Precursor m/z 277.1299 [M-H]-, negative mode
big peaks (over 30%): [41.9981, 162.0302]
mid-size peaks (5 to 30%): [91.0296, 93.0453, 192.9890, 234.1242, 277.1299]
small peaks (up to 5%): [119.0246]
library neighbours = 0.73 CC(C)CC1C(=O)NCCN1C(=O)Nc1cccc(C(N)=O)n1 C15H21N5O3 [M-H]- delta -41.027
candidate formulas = C11H20F2N4S (-1.8 ppm), C12H22O7 (+2.2 ppm), C13H18N4O3 (-2.6 ppm), C13H21ClF2N2 (+3.8 ppm); 7 CHNOPSFCl formulas within 5 ppm
formula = C13H18N4O3
smiles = C(=O)(Nc1cccc(C(N)=O)n1)N(C)CC1CCOC1
instrument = Orbitrap ID-X
collision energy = NCE 20/30/60 merged
